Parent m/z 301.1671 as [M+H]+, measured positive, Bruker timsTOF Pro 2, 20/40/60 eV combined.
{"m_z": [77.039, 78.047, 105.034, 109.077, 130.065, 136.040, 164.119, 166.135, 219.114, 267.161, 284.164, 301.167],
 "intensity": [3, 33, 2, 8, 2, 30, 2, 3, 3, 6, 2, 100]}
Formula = C16H20N4O2
Smiles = Cn1nccc1C1CCN(Cc2ccccc2[N+](=O)[O-])CC1
